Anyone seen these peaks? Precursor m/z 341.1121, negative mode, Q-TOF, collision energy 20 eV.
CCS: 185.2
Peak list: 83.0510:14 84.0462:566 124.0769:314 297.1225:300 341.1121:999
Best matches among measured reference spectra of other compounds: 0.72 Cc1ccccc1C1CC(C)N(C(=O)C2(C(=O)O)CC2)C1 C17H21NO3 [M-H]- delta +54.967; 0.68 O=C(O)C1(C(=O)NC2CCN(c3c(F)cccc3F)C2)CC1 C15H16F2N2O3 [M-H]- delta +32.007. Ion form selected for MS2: [M-H]-. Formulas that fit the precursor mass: C16H17F3N2O3 (+0.7 ppm), C14H14F4N6 (-6.5 ppm), C11H18N8O3S (-8.4 ppm), C12H24Cl2N4O3 (-9.3 ppm); 78 CHNOPSFCl formulas within 10 ppm. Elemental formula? C16H17F3N2O3. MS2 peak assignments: 297.1225 C15H16F3N2O-; 124.0769 C7H10NO-; 84.0462 C4H6NO-. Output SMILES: O=C(O)C1(C(=O)NC2CCN(c3ccc(C(F)(F)F)cc3)C2)CC1.
